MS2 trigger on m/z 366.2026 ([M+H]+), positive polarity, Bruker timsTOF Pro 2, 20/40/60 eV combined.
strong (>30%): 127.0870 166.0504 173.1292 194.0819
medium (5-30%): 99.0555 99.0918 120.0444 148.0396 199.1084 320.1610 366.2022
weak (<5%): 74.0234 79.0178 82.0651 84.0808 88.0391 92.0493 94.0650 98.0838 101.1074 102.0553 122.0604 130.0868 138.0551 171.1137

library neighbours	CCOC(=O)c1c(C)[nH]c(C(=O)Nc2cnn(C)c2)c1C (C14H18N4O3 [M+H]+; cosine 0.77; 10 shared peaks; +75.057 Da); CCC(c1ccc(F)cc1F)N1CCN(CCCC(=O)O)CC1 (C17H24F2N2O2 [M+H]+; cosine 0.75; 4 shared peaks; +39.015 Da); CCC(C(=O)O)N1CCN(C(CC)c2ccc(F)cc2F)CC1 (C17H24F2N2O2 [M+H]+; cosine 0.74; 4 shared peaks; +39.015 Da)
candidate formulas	C17H33FNO2PS (-0.1 ppm), C18H27N3O5 (+0.7 ppm), C14H28F5N3S (+8.0 ppm); 44 CHNOPSFCl formulas within 10 ppm
formula	C18H27N3O5
fragments	194.0819 C10H12NO3+; 173.1292 C8H17N2O2+; 166.0504 C8H8NO3+; 127.0870 C6H11N2O+; 99.0918 C5H11N2+
smiles	CCOC(=O)c1c(C)[nH]c(C(=O)N2CCCN(C(=O)OCC)CC2)c1C
name	ethyl 4-[4-(ethoxycarbonyl)-3,5-dimethyl-1H-pyrrole-2-carbonyl]-1,4-diazepane-1-carboxylate
